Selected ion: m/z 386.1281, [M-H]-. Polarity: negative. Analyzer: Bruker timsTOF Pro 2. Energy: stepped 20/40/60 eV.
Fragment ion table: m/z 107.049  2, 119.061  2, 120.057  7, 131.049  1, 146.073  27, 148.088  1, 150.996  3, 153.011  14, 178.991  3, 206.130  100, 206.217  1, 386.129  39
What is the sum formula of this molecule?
C20H22ClN3O3
Structure, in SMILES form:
c12cc(Cl)ccc1OC(C(=O)Nc1ccc(N3CC(C)OC(C)C3)nc1)C2
